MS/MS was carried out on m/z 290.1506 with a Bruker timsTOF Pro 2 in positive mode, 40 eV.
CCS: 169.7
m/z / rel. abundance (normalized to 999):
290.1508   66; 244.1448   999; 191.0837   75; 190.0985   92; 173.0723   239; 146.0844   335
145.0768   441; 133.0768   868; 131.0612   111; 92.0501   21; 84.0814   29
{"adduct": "[M+H]+", "neutral_mass": "289.1426", "fragments": "244.1448 C14H18N3O+, 190.0985 C10H12N3O+, 173.0723 C10H9N2O+, 146.0844 C9H10N2+, 145.0768 C9H9N2+, 133.0768 C8H9N2+, 131.0612 C8H7N2+", "neutral_losses": "CH2O2 (formic acid (or H2O + CO)) to 244.1448", "formula": "C15H19N3O3", "rdbe": "8", "smiles": "Cc1nc2ccccc2n1CC(=O)NC(C(=O)O)C(C)C"}
